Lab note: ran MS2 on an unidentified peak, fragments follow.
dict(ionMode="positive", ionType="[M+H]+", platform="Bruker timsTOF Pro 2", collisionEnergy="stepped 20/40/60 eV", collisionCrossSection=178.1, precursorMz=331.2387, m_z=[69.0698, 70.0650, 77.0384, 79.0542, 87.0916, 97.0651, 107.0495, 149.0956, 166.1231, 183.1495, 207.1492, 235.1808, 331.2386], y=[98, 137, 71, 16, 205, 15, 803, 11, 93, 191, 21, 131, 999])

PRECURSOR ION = C20H31N2O2+
FRAGMENTS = 183.1495 C10H19N2O+; 107.0495 C7H7O+; 87.0916 C4H11N2+
DIAGNOSTIC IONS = 107.0495 = hydroxybenzyl, 77.0384 = phenyl, 70.0650 = pyrrolinium (proline/pyrrolidine immonium)
FORMULA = C20H30N2O2
RDBE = 7
GROUPS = amide; phenol; secondary amine; benzene ring; pyrrolidine
SMILES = CC(CCc1ccc(O)cc1)NC1CCN(C(=O)C2CCCC2)C1
NAME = 4-{3-[(1-cyclopentanecarbonylpyrrolidin-3-yl)amino]butyl}phenol
